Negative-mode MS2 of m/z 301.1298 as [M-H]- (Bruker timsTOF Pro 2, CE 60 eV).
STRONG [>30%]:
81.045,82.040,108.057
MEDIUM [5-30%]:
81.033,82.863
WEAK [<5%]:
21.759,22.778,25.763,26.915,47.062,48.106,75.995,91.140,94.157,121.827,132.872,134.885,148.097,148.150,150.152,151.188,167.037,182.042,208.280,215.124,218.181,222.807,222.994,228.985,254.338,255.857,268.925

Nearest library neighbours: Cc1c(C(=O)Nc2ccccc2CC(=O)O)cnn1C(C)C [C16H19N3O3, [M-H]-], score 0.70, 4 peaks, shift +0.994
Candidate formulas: C9H19N8O2P (+0.7 ppm), C15H18N4O3 (-2.7 ppm), C14H26Cl2F2 (-2.9 ppm), C15H21ClF2N2 (+3.1 ppm), C9H24Cl2N6O (-5.9 ppm); 33 CHNOPSFCl formulas within 10 ppm
Formula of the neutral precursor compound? C15H18N4O3
Double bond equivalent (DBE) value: 9
Which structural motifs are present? carboxylic acid; urea; benzene ring; pyrazole
Which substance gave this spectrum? 3-[({[1-(propan-2-yl)-1H-pyrazol-4-yl]carbamoyl}amino)methyl]benzoic acid
Propose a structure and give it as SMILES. CC(C)n1cc(NC(=O)NCc2cccc(C(=O)O)c2)cn1
